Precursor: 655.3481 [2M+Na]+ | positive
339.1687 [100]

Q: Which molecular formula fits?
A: C18H24N2O3
Q: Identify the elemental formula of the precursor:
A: C36H48N4NaO6+
Q: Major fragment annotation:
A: 339.1687 C18H24N2NaO3+
Q: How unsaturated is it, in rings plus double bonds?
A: 8
Q: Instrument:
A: Bruker timsTOF Pro 2
Q: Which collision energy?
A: 20 eV
Q: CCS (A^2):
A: 244.7
